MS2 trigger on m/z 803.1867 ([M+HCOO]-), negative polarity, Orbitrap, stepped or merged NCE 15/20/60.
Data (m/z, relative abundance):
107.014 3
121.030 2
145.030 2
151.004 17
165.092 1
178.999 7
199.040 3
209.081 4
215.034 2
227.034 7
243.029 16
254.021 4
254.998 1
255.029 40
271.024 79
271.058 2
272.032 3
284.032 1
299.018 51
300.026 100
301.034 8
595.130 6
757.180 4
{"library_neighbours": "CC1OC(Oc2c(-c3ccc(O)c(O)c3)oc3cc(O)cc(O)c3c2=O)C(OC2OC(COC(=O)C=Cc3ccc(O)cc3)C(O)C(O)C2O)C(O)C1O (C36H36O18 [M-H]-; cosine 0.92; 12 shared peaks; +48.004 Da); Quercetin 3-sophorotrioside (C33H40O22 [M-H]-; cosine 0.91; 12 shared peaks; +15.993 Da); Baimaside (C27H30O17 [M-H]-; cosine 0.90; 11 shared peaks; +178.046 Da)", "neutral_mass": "758.1906", "formula": "C32H38O21", "fragments": "300.026 C15H8O7-, 299.018 C15H7O7-, 271.024 C14H7O6-", "smiles": "C(O)C1OC(Oc2c(-c3ccc(O)c(O)c3)oc3cc(O)cc(O)c3c2=O)C(O)C(OC2OC(CO)C(O)C(O)C2OC2OCC(O)C(O)C2O)C1O"}
